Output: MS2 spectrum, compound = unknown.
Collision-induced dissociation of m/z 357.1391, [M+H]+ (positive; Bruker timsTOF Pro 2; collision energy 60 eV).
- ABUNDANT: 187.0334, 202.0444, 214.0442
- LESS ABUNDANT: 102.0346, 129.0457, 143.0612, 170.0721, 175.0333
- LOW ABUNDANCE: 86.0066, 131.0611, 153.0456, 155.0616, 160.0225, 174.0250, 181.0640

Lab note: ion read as [M+H]+, so M = 357.1391 - 1.0073 = 356.1318 Da.
84 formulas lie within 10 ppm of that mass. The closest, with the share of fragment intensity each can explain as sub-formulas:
C18H20N4O2S +3.2 ppm, 100%
C17H22ClFN2O3 +4.3 ppm, 97%
C16H22FN2O4P +4.8 ppm, 98%
C20H18F2N2O2 -5.1 ppm, 100%
Candidates C18H20N4O2S and C20H18F2N2O2 explain the spectrum equally; C18H20N4O2S is correct (+3.2 ppm, RDBE 11).
Main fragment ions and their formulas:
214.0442 C11H8N3S+, loss of C7H13NO2
202.0444 C10H8N3S+, loss of C8H13NO2
170.0721 C10H8N3+, loss of C8H13NO2S
143.0612 C9H7N2+, loss of C9H14N2O2S
129.0457 C8H5N2+, loss of C10H16N2O2S
102.0346 C7H4N+, loss of C11H17N3O2S
86.0066 C3H4NS+, loss of C15H17N3O2
Annotated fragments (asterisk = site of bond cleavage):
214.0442 *Cn1c(-c2cscn2)nc2ccccc21
202.0444 *n1c(-c2cscn2)nc2ccccc21
129.0457 *Cn1c(*)nc2ccccc21
86.0066 *c1cscn1
Conclusion: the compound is O=C(Cn1c(-c2cscn2)nc2ccccc21)NCC1CCOCC1, formula C18H20N4O2S.
